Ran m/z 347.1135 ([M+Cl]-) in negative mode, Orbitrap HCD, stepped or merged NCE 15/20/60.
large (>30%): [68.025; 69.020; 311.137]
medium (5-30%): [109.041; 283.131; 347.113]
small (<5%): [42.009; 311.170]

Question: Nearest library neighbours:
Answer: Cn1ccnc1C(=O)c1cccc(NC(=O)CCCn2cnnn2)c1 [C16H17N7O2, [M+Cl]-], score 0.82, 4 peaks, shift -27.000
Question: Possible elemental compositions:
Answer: C12H26FN2O2PS (+1.4 ppm), C14H16N8O (-1.9 ppm), C12H25ClN2O5 (-3.5 ppm); 17 CHNOPSFCl formulas within 5 ppm
Question: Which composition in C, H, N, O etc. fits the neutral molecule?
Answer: C14H16N8O
Question: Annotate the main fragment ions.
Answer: 311.137 C14H15N8O-, 69.020 CHN4-, 68.025 C2H2N3-
Question: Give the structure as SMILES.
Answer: O=C(CCCn1cnnn1)Nc1ccc(Cn2cncn2)cc1
